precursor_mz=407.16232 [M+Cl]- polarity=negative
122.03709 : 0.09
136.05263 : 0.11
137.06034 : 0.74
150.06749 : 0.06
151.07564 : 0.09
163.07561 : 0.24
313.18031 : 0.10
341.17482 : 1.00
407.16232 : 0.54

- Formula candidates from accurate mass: C22H28O5 (-2.0 ppm), C12H30Cl2N8O (+2.6 ppm), C13H27F3N6OS (+2.7 ppm), C15H28N6O3S (-3.9 ppm), C20H27F3O3 (+4.5 ppm); 32 CHNOPSFCl formulas within 5 ppm
- What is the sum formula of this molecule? C22H28O5
- Compound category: Lipids and lipid-like molecules > Steroids and steroid derivatives > Hydroxysteroids
- Which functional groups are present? ketone; alcohol; steroid-type tetracycle
- Structure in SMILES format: CC1CC2C3CCC4=CC(=O)C=CC4(C)C3C(=O)CC2(C)C1(O)C(=O)CO
- Compound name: meprednisone
- Which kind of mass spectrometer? Orbitrap ID-X, MSn scans merged into one pseudo-MS2
- Which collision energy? stepped or merged NCE 20/30/40/60
